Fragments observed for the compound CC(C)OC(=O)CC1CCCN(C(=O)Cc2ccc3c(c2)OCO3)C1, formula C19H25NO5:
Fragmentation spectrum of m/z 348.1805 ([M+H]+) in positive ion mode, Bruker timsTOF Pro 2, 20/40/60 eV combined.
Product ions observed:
strong (>30%): 126.0918 [C7H12NO+] 135.0445 [C8H7O2+] 306.1348 [C16H20NO5+] 348.1816 [C19H26NO5+]
medium (5-30%): 144.1025 [C7H14NO2+] 186.1496 [C10H20NO2+]
weak (<5%): 77.0388 [C6H5+] 79.0542 [C6H7+] 83.0493 [C5H7O+] 105.0334 [C7H5O+] 108.0810 [C7H10N+] 109.0651 [C7H9O+] 288.1234 [C16H18NO4+]
